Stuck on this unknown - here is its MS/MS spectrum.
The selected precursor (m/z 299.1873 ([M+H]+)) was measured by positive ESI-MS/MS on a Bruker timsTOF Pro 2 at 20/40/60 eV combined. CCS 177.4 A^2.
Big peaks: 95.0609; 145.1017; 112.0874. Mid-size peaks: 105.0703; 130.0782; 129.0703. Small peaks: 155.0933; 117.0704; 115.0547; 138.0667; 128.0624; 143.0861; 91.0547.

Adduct [M+H]+ -> M = 299.1873 - 1.0073 = 298.1800 Da
Candidate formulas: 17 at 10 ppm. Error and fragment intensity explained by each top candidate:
C14H23FN4O2 -1.6 ppm, 95%
C17H22N4O +2.2 ppm, 100%
C15H27N2O2P -3.3 ppm, 77%
C10H19FN10 +7.4 ppm, 97%
C14H26N4OS -9.1 ppm, 94%
With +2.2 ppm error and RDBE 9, C17H22N4O fits the fragments better than the alternatives.
What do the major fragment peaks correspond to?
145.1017 C11H13+, loss of C6H10N4O
130.0782 C10H10+, loss of C7H13N4O
112.0874 C5H10N3+, loss of C12H13NO
105.0703 C8H9+, loss of C9H14N4O
95.0609 C5H7N2+, loss of C12H16N2O
Suggested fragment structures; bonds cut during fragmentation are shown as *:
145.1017 *C1c2cc(C)ccc2CC1C
112.0874 *NCc1cn(C)cn1
105.0703 *Cc1ccc(C)cc1*
95.0609 *Cc1cn(C)cn1
Everything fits rac-3-[(1R,2S)-2,6-dimethyl-2,3-dihydro-1H-inden-1-yl]-1-[(1-methyl-1H-imidazol-4-yl)methyl]urea, C17H22N4O, SMILES Cc1ccc2c(c1)C(NC(=O)NCc1cn(C)cn1)C(C)C2.
